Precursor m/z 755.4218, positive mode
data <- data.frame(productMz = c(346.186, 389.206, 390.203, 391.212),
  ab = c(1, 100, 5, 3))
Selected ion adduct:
[2M+Na]+
Monoisotopic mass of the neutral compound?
366.2168
What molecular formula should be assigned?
C20H26N6O
Which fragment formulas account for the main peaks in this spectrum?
389.206 C20H26N6NaO+
Instrument:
Bruker timsTOF Pro 2
Energy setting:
stepped 20/40/60 eV
CCS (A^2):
267.2
